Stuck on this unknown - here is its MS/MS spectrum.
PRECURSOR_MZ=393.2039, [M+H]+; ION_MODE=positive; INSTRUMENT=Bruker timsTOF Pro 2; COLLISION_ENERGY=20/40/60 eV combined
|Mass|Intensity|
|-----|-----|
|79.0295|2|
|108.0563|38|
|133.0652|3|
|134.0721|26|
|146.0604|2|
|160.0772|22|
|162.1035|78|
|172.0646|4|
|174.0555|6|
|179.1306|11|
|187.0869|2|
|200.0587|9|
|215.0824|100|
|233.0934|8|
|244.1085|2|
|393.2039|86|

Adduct [M+H]+ -> M = 393.2039 - 1.0073 = 392.1966 Da
86 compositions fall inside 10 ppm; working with C21H24N6O2 (+1.4 ppm; RDBE 13).
My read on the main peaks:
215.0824 C12H11N2O2+, loss of C9H14N4
179.1306 C9H15N4+, loss of C12H10N2O2
162.1035 C9H12N3+, loss of C12H13N3O2
134.0721 C7H8N3+, loss of C14H17N3O2
108.0563 C5H6N3+, loss of C16H19N3O2
Portions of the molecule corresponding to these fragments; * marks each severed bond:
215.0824 *C(=O)c1nc(-c2cccc(OC)c2)[nH]c1C
179.1306 *NC1CCN(c2ncccn2)CC1
162.1035 *C1CCN(c2ncccn2)CC1
Hit: 2-(3-methoxyphenyl)-5-methyl-N-[1-(pyrimidin-2-yl)piperidin-4-yl]-1H-imidazole-4-carboxamide, C21H24N6O2, COc1cccc(-c2nc(C(=O)NC3CCN(c4ncccn4)CC3)c(C)[nH]2)c1
